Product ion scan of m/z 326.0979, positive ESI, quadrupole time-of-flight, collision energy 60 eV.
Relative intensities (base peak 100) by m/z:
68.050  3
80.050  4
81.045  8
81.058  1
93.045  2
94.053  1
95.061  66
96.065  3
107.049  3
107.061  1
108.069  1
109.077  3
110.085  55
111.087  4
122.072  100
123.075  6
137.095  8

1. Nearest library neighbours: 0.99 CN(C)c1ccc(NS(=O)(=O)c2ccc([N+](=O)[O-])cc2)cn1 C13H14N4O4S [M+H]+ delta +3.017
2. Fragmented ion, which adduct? [M+H]+
3. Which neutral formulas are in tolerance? C9H19F4N3OS2 (+0.2 ppm), C14H16FN3O3S (+3.0 ppm), C11H15ClF3N5O (-3.4 ppm); 67 CHNOPSFCl formulas within 10 ppm
4. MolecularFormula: C14H16FN3O3S
5. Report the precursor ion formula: C14H17FN3O3S+
6. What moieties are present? methoxy; sulfonamide; benzene ring; pyridine; aryl fluoride
7. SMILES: COc1cc(S(=O)(=O)Nc2ccc(N(C)C)nc2)ccc1F
